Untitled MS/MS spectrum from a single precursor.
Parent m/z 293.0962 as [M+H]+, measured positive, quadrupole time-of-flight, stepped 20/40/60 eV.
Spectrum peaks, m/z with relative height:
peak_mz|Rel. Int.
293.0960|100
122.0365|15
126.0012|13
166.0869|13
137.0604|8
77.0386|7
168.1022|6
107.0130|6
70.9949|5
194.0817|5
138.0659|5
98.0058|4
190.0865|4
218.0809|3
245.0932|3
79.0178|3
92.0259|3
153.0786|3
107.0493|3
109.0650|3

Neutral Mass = 292.0882
Fragments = 194.0817 C10H12NO3+, 168.1022 C9H14NO2+, 166.0869 C9H12NO2+, 138.0659 C8H10O2+, 137.0604 C8H9O2+, 126.0012 C5H4NOS+, 122.0365 C7H6O2+, 77.0386 C6H5+
Diagnostic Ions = 77.0386 = phenyl
Formula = C14H16N2O3S
Rdbe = 8
Smiles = O(C)c1cc(OC)cc(N(C)C(=O)c2scnc2C)c1
